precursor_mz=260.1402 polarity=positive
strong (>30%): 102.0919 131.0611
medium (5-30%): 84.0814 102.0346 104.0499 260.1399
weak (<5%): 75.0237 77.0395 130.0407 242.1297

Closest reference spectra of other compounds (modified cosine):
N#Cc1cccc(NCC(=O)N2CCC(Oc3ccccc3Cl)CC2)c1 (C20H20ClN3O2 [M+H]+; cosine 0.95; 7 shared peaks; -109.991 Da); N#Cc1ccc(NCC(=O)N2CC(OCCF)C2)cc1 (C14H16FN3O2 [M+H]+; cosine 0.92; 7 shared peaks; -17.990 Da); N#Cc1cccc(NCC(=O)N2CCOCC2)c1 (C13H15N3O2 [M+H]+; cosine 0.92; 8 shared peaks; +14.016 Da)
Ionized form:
[M+H]+
Exact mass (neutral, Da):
259.1321
Formula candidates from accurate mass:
C11H18FN3O3 (-1.1 ppm), C14H17N3O2 (+3.3 ppm), C11H21ClF3N (+5.6 ppm), C7H14FN9O (+9.2 ppm); 13 CHNOPSFCl formulas within 10 ppm
Top-ranked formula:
C14H17N3O2
Write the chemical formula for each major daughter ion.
242.1297 C14H16N3O+, 131.0611 C8H7N2+, 104.0499 C7H6N+, 102.0919 C5H12NO+, 102.0346 C7H4N+, 84.0814 C5H10N+, 77.0395 C6H5+
Please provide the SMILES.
N#Cc1ccc(NCC(=O)N2CCCC2CO)cc1
Instrument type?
Bruker timsTOF Pro 2
Which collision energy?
stepped 20/40/60 eV
Collision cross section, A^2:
165.7
